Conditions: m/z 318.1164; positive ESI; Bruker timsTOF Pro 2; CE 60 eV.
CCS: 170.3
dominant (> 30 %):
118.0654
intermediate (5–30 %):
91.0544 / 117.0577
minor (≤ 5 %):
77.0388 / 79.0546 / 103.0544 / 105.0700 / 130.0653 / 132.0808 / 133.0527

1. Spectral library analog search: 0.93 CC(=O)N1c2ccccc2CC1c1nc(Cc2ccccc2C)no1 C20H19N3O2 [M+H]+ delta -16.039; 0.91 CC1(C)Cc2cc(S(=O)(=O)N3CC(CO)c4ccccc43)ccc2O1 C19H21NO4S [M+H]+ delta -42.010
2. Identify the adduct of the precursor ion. [M+H]+
3. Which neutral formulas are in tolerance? C17H19NO3S (+1.8 ppm), C12H19F4NO2S (+5.9 ppm), C14H23NO3S2 (-8.9 ppm); 49 CHNOPSFCl formulas within 10 ppm
4. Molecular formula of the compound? C17H19NO3S
5. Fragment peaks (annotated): 132.0808 C9H10N+; 118.0654 C8H8N+; 117.0577 C8H7N+; 105.0700 C8H9+; 91.0544 C7H7+
6. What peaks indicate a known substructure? 91.0544 = benzyl/tropylium; 77.0388 = phenyl
7. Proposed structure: COc1ccc(C)cc1S(=O)(=O)N1c2ccccc2CC1C
